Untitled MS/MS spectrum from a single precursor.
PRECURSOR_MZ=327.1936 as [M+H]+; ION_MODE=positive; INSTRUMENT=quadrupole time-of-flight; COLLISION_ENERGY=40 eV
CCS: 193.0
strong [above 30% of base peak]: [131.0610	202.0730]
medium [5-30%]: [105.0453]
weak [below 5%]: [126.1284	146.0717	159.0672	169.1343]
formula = C17H22N6O
smiles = O=C(NCc1nnc(-c2ccncc2)[nH]1)N1CC2(CCCCC2)C1
